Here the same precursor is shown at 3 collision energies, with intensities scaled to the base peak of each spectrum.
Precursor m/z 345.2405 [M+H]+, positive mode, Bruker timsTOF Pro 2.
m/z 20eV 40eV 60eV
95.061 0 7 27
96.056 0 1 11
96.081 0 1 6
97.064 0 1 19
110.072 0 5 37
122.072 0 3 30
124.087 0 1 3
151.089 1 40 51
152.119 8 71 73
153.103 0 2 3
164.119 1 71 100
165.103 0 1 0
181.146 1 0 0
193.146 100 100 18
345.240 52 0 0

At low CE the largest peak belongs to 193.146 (C10H17N4+); by high CE, 164.119 (C9H14N3+) is largest.
1. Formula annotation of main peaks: 193.146 C10H17N4+; 164.119 C9H14N3+; 152.119 C8H14N3+; 151.089 C8H11N2O+; 122.072 C6H8N3+; 110.072 C5H8N3+; 97.064 C6H9O+; 96.056 C4H6N3+
2. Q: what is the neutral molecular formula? C18H28N6O
3. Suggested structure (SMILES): Cn1nccc1C1OCCC1CNCCc1nnc2n1CCCCC2
